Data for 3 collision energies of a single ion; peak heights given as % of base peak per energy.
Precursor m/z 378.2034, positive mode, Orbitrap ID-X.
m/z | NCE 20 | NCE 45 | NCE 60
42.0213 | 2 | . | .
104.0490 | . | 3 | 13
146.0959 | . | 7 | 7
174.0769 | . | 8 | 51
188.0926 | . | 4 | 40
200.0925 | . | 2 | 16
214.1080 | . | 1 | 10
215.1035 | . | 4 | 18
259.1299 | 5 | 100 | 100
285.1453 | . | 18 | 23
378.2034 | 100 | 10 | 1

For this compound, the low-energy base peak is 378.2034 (C20H24N7O+) and the high-energy base peak is 259.1299 (C12H15N6O+).
- Precursor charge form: [M+H]+
- What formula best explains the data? C20H23N7O
- 2D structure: c1ccc(N2CCN(c3nc(N4CCOCC4)c4nccnc4n3)CC2)cc1
- So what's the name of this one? 4-[2-(4-phenylpiperazinyl)pteridin-4-yl]morpholine
